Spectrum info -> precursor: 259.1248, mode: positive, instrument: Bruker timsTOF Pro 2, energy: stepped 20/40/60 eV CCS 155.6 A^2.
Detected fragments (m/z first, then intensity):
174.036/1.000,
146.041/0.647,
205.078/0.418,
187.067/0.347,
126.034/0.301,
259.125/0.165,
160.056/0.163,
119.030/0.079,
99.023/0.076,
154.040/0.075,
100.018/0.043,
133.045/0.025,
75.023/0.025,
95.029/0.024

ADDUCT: [M+H]+
NEUTRAL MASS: 258.1168
PRECURSOR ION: C15H16FN2O+
FRAGMENTS: 205.078 C11H10FN2O+, 174.036 C10H5FNO+, 146.041 C9H5FN+
FORMULA: C15H15FN2O
RDBE: 9
GROUPS: amide; benzene ring; pyridine; aryl fluoride
SMILES: CN(CC1CC1)C(=O)c1cc(F)cc2cccnc12
